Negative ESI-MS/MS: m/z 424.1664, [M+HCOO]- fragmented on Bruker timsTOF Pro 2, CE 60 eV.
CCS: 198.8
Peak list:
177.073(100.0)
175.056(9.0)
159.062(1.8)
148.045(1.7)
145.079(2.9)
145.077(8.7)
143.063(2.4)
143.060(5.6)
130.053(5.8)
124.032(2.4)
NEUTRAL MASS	379.1696
PRECURSOR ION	C23H23FN3O4-
FORMULA	C22H22FN3O2
RDBE	13
GROUPS	amide; benzene ring; imidazole; aryl fluoride
SMILES	Cn1c(CCNC(=O)C2CC23CCOc2ccc(F)cc23)nc2ccccc21
